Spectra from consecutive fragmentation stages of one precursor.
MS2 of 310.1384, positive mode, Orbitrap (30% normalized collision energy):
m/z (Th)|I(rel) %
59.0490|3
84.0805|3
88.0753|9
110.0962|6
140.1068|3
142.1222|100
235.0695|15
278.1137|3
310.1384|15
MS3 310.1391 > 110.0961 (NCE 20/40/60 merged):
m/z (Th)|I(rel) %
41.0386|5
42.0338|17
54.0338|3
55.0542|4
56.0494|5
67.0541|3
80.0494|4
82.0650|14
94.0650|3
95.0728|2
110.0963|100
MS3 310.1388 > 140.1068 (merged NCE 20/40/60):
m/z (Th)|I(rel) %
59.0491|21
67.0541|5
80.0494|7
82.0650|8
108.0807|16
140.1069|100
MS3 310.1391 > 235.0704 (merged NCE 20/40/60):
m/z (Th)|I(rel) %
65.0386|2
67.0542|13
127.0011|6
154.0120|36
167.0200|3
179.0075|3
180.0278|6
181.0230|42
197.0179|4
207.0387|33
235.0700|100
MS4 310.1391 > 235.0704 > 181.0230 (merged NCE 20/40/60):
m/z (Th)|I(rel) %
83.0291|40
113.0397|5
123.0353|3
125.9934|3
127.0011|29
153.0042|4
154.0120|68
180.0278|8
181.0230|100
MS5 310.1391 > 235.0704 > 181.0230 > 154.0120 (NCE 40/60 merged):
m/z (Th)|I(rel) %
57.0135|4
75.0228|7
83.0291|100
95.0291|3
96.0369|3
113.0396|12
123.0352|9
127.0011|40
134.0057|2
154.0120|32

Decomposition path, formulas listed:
C15H21FN3OS+ -(C8H9FN2OS)-> C7H12N+
C15H21FN3OS+ -(C7H7FN2S)-> C8H14NO+
C15H21FN3OS+ -(C3H9NO)-> C12H12FN2S+ -(C4H6)-> C8H6FN2S+ -(CHN)-> C7H5FNS+
1. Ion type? [M+H]+
2. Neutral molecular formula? C15H20FN3OS
3. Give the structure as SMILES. COCCN1CCC(Nc2nc3cccc(F)c3s2)CC1
